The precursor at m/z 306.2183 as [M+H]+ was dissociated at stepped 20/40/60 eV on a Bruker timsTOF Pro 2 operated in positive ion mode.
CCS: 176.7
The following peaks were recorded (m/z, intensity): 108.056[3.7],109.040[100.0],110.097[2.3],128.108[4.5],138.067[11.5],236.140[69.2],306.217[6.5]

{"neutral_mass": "305.2103", "precursor_ion": "C17H28N3O2+", "fragments": "236.140 C12H18N3O2+, 138.067 C6H8N3O+, 109.040 C5H5N2O+", "formula": "C17H27N3O2", "rdbe": "6", "smiles": "C1(C2CN(C(=O)c3cc(C)nn3C(CC)CC)C2)CCOC1"}
